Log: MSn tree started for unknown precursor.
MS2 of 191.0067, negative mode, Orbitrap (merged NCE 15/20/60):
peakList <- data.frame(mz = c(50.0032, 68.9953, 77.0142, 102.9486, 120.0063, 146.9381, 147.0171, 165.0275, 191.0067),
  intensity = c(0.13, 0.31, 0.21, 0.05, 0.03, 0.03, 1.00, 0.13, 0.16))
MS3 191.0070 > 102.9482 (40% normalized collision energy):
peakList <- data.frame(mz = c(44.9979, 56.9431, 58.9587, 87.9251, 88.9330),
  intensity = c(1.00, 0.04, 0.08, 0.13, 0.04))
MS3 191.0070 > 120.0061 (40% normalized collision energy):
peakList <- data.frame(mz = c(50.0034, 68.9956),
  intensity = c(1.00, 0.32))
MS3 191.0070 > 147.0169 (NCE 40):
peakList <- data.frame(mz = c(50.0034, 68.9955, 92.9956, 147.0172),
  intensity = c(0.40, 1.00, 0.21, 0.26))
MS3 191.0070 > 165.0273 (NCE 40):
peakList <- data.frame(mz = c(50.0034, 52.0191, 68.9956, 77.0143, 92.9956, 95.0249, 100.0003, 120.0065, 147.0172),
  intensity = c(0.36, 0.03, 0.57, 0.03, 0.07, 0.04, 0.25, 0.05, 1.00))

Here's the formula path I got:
C6H2F3N2O2- -(CO2)-> C5H2F3N2-
adduct: [M-H]-
formula: C6H3F3N2O2
smiles: O=C(O)c1nccc(C(F)(F)F)n1
